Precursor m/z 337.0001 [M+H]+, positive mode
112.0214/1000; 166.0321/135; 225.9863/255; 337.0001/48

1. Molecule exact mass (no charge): 335.9932
2. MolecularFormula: C14H13BrN2OS
3. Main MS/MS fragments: 225.9863 C9H9BrNO+, 166.0321 C8H8NOS+, 112.0214 C5H6NS+
4. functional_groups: amide; thioether; benzene ring; pyridine; aryl bromide
5. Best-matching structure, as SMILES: c1cc(Br)ccc1NC(=O)CCSc1ccccn1
6. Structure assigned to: N-(4-bromophenyl)-3-(2-pyridinylsulfanyl)propanamide
7. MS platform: Orbitrap ID-X
8. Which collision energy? NCE 20%
